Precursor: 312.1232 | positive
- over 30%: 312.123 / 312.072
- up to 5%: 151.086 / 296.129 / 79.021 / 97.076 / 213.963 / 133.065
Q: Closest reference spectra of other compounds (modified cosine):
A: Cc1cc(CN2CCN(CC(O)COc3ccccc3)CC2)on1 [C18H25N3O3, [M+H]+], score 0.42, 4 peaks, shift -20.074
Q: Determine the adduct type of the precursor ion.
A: [M+H]+
Q: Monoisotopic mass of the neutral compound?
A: 311.1158
Q: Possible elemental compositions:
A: C9H19FN5O4P (+0.2 ppm), C18H17NO4 (+0.5 ppm), C11H14F5N5 (-3.3 ppm); 20 CHNOPSFCl formulas within 5 ppm
Q: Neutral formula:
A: C18H17NO4
Q: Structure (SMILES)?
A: COc1ccc2c(c1OC)C(=O)N(c1ccc(C)c(C)c1)C2=O
Q: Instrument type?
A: Orbitrap ID-X
Q: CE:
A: 20% (normalized)
